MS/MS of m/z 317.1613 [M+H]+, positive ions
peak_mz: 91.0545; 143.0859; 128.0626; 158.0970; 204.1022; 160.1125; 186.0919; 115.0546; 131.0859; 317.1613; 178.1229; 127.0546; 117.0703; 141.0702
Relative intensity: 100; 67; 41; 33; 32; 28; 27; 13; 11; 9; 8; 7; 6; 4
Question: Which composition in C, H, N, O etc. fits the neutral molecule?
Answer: C16H20N4O3
Question: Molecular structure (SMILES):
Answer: C1N(C(=O)NCc2nonc2C)CCC1(CO)c1ccccc1
Question: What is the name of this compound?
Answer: 3-(hydroxymethyl)-N-[(4-methyl-1,2,5-oxadiazol-3-yl)methyl]-3-phenylpyrrolidine-1-carboxamide
Question: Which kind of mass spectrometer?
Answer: Bruker timsTOF Pro 2
Question: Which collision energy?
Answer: stepped 20/40/60 eV
Question: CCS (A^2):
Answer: 175.7
